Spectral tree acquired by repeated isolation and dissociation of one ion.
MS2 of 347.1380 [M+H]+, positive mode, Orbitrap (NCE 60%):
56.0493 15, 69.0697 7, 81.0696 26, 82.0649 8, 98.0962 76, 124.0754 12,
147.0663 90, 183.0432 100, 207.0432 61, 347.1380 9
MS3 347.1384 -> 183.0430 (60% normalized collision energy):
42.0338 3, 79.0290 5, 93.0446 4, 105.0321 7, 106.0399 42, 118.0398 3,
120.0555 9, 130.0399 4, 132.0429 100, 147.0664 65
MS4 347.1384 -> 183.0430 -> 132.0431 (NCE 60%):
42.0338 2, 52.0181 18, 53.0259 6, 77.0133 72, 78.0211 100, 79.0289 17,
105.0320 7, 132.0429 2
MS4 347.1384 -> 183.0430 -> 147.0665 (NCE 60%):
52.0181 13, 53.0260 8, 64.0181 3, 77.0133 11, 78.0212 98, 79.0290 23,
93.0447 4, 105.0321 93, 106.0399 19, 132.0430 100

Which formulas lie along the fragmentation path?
C16H20ClN6O+ -(C9H12N2O)-> C7H8ClN4+ -(CH4Cl)-> C6H4N4+
C16H20ClN6O+ -(C9H12N2O)-> C7H8ClN4+ -(ClH)-> C7H7N4+
1. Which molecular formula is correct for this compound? C16H19ClN6O
2. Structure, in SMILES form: C(#N)CC(=O)N1CCC(C)C(N(C)c2nc(Cl)nc3[nH]ccc23)C1
